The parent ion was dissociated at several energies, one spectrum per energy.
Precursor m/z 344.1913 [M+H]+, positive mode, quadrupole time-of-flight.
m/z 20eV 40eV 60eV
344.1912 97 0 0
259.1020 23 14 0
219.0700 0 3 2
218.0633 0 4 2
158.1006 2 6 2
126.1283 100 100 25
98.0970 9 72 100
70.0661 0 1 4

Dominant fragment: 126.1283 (C8H16N+) at low energy, 98.0970 (C6H12N+) at high energy.
formula: C18H25N5S
smiles: C=CCn1c(SCCCN2CCCCC2)nnc1-c1cccnc1
